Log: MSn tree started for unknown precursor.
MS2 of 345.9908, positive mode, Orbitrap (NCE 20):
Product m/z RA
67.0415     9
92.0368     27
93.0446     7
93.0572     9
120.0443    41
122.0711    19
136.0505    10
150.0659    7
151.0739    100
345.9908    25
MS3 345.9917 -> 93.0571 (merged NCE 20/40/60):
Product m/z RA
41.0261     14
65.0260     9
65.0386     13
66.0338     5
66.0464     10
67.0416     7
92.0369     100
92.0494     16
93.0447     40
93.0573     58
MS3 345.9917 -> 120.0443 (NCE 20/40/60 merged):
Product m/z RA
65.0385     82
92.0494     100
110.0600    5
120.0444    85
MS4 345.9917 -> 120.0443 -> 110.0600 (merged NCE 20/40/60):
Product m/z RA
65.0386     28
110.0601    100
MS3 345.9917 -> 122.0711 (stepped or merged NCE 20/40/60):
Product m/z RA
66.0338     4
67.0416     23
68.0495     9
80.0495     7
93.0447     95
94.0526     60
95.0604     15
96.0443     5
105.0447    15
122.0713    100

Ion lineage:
C13H11Cl3N3O2+ -(C7H3Cl3O2)-> C6H8N3+
{"adduct": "[M+H]+", "formula": "C13H10Cl3N3O2", "smiles": "O=C(COc1c(Cl)cc(Cl)cc1Cl)NN=Cc1ccc[nH]1"}
